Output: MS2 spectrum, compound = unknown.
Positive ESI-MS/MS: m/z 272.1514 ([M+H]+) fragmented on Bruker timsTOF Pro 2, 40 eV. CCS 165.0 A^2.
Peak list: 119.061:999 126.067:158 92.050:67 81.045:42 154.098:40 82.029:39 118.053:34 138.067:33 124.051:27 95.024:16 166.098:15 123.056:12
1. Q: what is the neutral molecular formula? C14H17N5O
2. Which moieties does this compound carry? pyrazole; pyrimidine; alkyne
3. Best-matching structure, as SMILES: C#CCn1cc(CN(C)c2cc(OCC)ncn2)cn1
